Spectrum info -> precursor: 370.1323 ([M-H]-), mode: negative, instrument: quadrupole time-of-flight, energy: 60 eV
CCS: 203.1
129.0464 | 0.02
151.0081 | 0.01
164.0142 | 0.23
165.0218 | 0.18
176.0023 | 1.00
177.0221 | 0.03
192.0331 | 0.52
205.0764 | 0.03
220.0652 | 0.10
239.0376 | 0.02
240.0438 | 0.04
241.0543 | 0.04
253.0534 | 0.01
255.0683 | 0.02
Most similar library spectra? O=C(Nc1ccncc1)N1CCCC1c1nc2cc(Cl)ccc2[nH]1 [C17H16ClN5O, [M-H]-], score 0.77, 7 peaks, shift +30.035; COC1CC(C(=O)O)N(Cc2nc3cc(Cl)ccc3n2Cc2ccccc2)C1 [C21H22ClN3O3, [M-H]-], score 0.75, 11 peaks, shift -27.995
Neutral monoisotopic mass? 371.1401
Provide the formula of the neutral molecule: C20H22ClN3O2
What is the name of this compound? 2-{[(1-benzyl-5-chloro-1H-1,3-benzodiazol-2-yl)methyl](propan-2-yl)amino}acetic acid
Canonical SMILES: CC(C)N(CC(=O)O)Cc1nc2cc(Cl)ccc2n1Cc1ccccc1
